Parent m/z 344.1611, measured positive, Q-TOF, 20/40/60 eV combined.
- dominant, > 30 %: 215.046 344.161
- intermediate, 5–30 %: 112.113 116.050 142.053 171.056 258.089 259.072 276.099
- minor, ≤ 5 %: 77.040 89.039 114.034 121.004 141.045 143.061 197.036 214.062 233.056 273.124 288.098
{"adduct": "[M+H]+", "formula": "C18H21N3O4", "smiles": "CCCC1CN(C(=O)c2cc(C(=O)O)n(-c3ccccc3)n2)CCO1"}
